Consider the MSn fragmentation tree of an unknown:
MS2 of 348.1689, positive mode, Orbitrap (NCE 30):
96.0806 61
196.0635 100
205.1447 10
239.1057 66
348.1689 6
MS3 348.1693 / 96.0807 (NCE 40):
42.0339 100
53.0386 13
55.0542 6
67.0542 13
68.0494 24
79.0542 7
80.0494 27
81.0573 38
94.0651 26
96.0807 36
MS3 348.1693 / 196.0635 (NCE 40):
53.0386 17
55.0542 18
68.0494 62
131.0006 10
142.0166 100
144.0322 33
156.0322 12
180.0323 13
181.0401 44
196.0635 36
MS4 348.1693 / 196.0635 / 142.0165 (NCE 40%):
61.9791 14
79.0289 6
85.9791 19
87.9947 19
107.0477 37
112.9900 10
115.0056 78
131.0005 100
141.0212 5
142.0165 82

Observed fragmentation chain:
C16H23ClN7+, minus C10H13ClN6 gives C6H10N+
C16H23ClN7+, minus C7H12N4 gives C9H11ClN3+, minus C4H6 gives C5H5ClN3+
{"adduct": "[M+H]+", "formula": "C16H22ClN7", "smiles": "CN(c1ncc(Cl)cn1)C1CCN(Cc2nnc3n2CCC3)CC1"}
